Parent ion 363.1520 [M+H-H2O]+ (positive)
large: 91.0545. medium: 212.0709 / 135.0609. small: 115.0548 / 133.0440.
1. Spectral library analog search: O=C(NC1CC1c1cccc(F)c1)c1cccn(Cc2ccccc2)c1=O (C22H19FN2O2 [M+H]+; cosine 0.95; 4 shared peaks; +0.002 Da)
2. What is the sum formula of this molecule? C22H24N2O2S
3. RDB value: 12
4. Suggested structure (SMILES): Cc1ccc(CN(C(=O)CC2Sc3ccccc3NC2=O)C2CC2)cc1C
5. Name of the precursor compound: N-cyclopropyl-N-[(3,4-dimethylphenyl)methyl]-2-(3-oxo-3,4-dihydro-2H-1,4-benzothiazin-2-yl)acetamide
6. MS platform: Bruker timsTOF Pro 2
7. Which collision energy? 40 eV
8. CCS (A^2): 194.3
